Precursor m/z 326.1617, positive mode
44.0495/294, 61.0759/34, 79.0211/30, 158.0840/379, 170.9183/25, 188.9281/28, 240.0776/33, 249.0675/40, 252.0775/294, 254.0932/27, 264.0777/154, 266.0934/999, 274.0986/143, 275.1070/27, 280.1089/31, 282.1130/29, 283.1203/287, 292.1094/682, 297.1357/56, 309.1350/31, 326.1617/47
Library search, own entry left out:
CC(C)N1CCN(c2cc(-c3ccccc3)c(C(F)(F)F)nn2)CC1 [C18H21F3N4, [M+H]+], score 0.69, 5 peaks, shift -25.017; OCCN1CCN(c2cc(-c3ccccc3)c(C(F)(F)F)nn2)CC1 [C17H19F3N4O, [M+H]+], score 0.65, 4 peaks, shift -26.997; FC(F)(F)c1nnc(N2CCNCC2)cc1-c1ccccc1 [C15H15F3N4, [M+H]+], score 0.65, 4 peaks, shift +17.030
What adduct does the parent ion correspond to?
[M+H]+
Molecular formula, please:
C17H19N5O2
Loss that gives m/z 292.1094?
H6N2
Compound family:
Isoquinolines and derivatives / Isoquinoline quinones
Substructure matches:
ketone, primary amine, aniline nitrogen, benzene ring, pyridine
SMILES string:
NCCNc1ccc(NCCN)c2c1C(=O)c1ccncc1C2=O
Give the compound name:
Pixantrone
Which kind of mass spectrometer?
Orbitrap ID-X
Which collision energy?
NCE 30
